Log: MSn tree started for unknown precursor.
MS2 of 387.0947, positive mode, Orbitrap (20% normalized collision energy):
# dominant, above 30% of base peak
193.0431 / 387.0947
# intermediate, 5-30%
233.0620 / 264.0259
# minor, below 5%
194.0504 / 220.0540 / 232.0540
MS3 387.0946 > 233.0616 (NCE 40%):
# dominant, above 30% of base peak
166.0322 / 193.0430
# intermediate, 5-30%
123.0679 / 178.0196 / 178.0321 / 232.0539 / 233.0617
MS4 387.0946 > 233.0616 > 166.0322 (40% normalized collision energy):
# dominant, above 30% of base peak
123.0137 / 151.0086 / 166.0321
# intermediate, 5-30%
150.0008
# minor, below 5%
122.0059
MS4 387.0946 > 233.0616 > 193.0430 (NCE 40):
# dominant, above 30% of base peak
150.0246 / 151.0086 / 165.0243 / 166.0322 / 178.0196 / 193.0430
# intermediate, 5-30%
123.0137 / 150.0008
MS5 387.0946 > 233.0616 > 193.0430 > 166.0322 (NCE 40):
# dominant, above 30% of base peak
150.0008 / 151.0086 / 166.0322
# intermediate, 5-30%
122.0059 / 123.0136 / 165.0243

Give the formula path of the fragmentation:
C18H19N4O2S2+ -(C7H8NOS)-> C11H11N3OS+ -(C3H3N2)-> C8H8NOS+
C18H19N4O2S2+ -(C7H8NOS)-> C11H11N3OS+ -(C2H2N)-> C9H9N2OS+ -(CHN)-> C8H8NOS+
Q: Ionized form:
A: [M+H]+
Q: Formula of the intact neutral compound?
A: C18H18N4O2S2
Q: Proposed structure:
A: COc1ccc2c(c1)SCC(NNC1=Nc3ccc(OC)cc3SC1)=N2
